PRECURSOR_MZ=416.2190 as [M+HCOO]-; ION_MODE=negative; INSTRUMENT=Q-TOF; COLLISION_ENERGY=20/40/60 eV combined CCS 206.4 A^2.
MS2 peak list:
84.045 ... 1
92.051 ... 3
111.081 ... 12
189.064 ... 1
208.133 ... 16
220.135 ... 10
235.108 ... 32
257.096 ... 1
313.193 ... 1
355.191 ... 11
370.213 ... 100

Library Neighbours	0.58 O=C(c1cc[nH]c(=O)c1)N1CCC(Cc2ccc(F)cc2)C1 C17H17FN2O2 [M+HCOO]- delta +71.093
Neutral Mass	371.2209
Formula	C21H29N3O3
Precursor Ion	C22H30N3O5-
Fragments	370.213 C21H28N3O3-, 235.108 C12H15N2O3-, 220.135 C13H18NO2-, 208.133 C12H18NO2-, 111.081 C7H11O-
Neutral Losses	CH2O2 (formic acid from the adduct) to 370.213
Name	1-methyl-1-(2-oxo-1-phenylpiperidin-3-yl)-3-{[2-(prop-1-en-2-yl)oxolan-3-yl]methyl}urea
Smiles	CN(C(=O)NCC1CCOC1C(=C)C)C1CCCN(c2ccccc2)C1=O
